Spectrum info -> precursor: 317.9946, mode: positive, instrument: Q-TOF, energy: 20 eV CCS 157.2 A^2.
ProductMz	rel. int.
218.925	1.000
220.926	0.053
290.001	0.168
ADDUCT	[M+H-NH3]+
FORMULA	C12H13BrF2N2O2
FRAGMENTS	290.001 C11H11BrF2NO+; 218.925 C7H2BrF2O+
SMILES	CC(C)(CNC(=O)c1cc(F)c(F)cc1Br)C(N)=O
